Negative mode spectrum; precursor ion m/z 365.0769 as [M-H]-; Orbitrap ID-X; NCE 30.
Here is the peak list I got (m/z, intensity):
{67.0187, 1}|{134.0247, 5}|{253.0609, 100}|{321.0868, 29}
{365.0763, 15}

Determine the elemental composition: C19H14N2O6. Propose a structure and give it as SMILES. O=C(Nc1ccc(O)c(C(=O)O)c1)c1cccc(NC(=O)c2ccco2)c1.
